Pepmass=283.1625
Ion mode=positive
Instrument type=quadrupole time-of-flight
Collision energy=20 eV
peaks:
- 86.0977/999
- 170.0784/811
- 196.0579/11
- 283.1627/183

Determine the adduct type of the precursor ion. [M+H]+. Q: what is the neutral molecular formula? C15H20F2N2O. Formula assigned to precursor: C15H21F2N2O+. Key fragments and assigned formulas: 170.0784 C9H10F2N+; 86.0977 C5H12N+. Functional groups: amide; primary amine; benzene ring; aryl fluoride. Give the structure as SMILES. CC(C)(C)C(N)C(=O)N1CCc2c(F)ccc(F)c2C1.
